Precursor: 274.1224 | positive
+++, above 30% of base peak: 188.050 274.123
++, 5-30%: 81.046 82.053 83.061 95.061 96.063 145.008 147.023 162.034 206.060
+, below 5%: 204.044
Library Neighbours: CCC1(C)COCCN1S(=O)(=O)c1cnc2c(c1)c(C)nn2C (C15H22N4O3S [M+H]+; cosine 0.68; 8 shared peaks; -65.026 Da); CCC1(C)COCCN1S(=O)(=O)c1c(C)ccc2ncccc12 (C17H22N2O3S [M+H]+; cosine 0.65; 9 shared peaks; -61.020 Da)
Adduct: [M+H]+
Candidate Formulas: C11H19N3O3S (+1.5 ppm), C6H14F3N7O2 (-3.6 ppm), C6H20ClN7OS (+4.6 ppm), C8H18ClF2N5O (-6.1 ppm); 25 CHNOPSFCl formulas within 10 ppm
Formula: C11H19N3O3S
Groups: sulfonamide, morpholine, imidazole
Smiles: CCC1(C)COCCN1S(=O)(=O)c1cn(C)cn1
Instrument: Bruker timsTOF Pro 2
Collision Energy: 20/40/60 eV combined
Ccs: 159.4
